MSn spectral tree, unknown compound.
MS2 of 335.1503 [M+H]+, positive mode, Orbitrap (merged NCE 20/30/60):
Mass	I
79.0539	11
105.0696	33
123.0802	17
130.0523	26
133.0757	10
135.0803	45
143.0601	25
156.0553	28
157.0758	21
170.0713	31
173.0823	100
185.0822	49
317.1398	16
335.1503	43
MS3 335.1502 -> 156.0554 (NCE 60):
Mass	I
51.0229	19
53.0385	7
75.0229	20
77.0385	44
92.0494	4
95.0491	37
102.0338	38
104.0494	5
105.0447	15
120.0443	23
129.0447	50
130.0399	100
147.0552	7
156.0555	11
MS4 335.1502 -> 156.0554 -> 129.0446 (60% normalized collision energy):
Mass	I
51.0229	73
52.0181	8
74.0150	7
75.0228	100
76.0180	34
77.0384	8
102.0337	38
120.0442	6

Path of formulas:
C19H19N4O2+ -(C10H13NO2)-> C9H6N3+ -(CHN)-> C8H5N2+
Molecular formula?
C19H18N4O2
Please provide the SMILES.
Cc1cc(C)cc(OCC(=O)NN=Cc2cnc3ccccc3n2)c1
